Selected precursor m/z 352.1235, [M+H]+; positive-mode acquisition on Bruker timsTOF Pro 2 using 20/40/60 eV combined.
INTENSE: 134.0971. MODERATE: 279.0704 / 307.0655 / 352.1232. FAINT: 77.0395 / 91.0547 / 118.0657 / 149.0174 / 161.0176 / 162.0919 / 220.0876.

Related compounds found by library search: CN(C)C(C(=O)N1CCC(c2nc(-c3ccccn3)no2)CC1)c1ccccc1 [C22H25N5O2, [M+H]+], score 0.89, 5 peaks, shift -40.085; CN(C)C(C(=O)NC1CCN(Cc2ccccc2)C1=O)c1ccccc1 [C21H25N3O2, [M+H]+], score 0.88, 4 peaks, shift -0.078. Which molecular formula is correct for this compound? C18H17N5OS. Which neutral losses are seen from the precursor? C2H7N (dimethylamine or ethylamine) to 307.0655. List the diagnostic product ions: 91.0547 = benzyl/tropylium. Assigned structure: CN(C)C(=O)C(Sc1n[nH]c2nc3ccccc3n12)c1ccccc1.
